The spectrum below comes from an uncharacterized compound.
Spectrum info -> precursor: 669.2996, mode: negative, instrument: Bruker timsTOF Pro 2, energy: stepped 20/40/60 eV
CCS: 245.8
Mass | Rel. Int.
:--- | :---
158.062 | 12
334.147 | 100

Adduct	[2M-H]-
Formula	C18H22FNO4
Smiles	c1ccc(C2(C(=O)NCC(C(=O)O)C3CCOCC3)CC2)c(F)c1
